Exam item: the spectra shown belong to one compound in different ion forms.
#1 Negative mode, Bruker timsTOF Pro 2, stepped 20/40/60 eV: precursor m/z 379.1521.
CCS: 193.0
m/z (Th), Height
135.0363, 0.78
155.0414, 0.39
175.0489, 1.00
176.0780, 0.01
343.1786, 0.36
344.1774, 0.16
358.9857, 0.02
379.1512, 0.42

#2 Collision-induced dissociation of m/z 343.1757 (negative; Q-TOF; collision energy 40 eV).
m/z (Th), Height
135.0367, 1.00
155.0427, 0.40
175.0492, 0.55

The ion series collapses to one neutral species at 344.1827 from 379.1521 as [M+Cl]-, 344.1830 from 343.1757 as [M-H]-.
What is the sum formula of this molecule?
C16H23F3N4O
What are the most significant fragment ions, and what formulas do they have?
from the [M-H]- precursor, 175.0492 C7H6F3N2-; 155.0427 C7H5F2N2-; 135.0367 C7H4FN2-
SMILES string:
Cc1cc(NC(=O)NCC2CCCCN(C)C2)cnc1C(F)(F)F
